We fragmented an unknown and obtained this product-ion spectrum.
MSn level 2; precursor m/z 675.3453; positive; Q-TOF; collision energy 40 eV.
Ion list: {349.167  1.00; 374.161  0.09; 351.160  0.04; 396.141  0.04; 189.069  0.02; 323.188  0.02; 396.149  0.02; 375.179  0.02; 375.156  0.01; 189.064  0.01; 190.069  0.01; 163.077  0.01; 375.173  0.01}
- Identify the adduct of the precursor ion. [2M+Na]+
- Molecular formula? C15H26N4O2S
- IHD? 5
- Structure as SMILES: CC(C)c1noc(CCCNC(=O)N2CCSCCC2C)n1
- Identity: 5-methyl-N-{3-[3-(propan-2-yl)-1,2,4-oxadiazol-5-yl]propyl}-1,4-thiazepane-4-carboxamide
